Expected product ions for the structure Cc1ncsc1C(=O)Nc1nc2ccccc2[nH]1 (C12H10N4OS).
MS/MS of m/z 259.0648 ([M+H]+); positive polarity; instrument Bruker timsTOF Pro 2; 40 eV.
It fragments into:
**large** 126.0015
**medium** 98.0065 / 160.0513 / 70.9960 / 100.0225
**small** 134.0719
